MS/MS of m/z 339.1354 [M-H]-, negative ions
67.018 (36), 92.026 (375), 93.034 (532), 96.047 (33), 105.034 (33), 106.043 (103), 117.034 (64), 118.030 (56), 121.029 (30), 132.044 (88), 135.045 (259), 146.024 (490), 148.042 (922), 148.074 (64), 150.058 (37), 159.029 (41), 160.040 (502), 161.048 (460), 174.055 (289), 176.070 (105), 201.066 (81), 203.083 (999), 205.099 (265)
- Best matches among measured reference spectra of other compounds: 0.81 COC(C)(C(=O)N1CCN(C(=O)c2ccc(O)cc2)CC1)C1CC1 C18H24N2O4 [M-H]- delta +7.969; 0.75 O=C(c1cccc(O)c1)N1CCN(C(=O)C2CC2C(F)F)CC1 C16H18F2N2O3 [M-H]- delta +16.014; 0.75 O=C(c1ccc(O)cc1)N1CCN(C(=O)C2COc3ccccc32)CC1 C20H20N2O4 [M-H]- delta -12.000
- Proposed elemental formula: C19H20N2O4
- What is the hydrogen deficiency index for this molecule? 11
- Structure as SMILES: O=C(c1cccc(O)c1)N1CCN(C(=O)C2CC2c2ccco2)CC1
- Which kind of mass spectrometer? Bruker timsTOF Pro 2
- CE: 60 eV
- Collision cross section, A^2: 192.7
